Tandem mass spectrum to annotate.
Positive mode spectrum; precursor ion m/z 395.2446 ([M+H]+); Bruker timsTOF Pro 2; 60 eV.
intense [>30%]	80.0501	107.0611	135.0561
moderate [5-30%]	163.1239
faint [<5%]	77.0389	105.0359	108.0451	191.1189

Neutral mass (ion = [M+H]+): 395.2446 - 1.0073 = 394.2373 Da.
Candidates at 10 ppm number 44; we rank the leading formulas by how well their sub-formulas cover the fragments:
C20H34N4O2S -7.4 ppm, 100%
C23H30N4O2 +1.1 ppm, 98%
C20H31FN4O3 -1.8 ppm, 98%
C21H35N2O3P -3.1 ppm, 98%
Fragment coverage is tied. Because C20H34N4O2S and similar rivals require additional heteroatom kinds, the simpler C23H30N4O2 is chosen (+1.1 ppm; RDBE 11).
My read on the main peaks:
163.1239 C10H15N2+, loss of C13H16N2O2
135.0561 C7H7N2O+, loss of C16H24N2O
107.0611 C6H7N2+, loss of C17H24N2O2
105.0359 C7H5O+, loss of C16H26N4O; benzoyl
80.0501 C5H6N+, loss of C18H25N3O2
Substructure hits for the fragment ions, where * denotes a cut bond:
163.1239 *c1cnn(CC(C)C)c1C1CC1
135.0561 *C(=O)c1cnn(*)c1C1CC1
107.0611 *c1cnn(*)c1C1CC1
105.0359 *C(=O)c1ccccc1
With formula C23H30N4O2, the structure that explains the spectrum is CC(C)Cn1ncc(C(=O)N2CCCN(C(=O)c3ccccc3)CC2)c1C1CC1.
